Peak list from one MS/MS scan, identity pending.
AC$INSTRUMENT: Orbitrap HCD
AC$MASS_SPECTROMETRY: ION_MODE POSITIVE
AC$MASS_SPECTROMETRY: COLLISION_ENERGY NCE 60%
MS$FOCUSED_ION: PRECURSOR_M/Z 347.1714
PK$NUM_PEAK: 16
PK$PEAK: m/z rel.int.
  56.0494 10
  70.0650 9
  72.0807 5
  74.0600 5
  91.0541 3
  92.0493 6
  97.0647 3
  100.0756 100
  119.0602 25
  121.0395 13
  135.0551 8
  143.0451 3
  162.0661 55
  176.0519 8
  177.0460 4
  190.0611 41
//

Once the [M+H]+ adduct is accounted for, M = 347.1714 - 1.0073 = 346.1641 Da.
5 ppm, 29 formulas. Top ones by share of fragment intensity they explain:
C17H22N4O4 +0.1 ppm, 96%
C15H24F2N4OS +0.7 ppm, 85%
C10H22N10O2S -1.9 ppm, 84%
C11H23N8O3P +3.0 ppm, 86%
C10H19FN10O3 +4.5 ppm, 85%
Fragment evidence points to C17H22N4O4; deviation +0.1 ppm, 9 rings plus double bonds.
How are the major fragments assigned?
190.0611 C9H8N3O2+, loss of C8H15NO2
162.0661 C8H8N3O+, loss of C9H15NO3
121.0395 C6H5N2O+, loss of C11H18N2O3
119.0602 C7H7N2+, loss of C10H16N2O4
100.0756 C5H10NO+, loss of C12H13N3O3; methylene-morpholinium
70.0650 C4H8N+, loss of C13H15N3O4
56.0494 C3H6N+, loss of C14H17N3O4
Our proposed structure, Cn1nc(-c2ccco2)cc1NC(=O)N1CCOC2(CCCOC2)C1, matches the formula C17H22N4O4.
